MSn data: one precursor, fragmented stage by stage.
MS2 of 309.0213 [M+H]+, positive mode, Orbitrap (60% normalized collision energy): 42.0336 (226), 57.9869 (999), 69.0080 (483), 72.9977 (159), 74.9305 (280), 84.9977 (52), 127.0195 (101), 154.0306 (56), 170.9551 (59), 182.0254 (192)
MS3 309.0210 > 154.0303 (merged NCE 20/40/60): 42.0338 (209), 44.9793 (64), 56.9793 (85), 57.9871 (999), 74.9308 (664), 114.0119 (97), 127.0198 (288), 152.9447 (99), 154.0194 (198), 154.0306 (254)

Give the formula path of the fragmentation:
C12H10ClN4O2S+ -(C7H4ClO2)-> C5H6N4S+
1. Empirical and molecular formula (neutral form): C12H9ClN4O2S
2. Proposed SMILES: Cc1nnc2sc(COc3ccccc3Cl)nn2c1=O
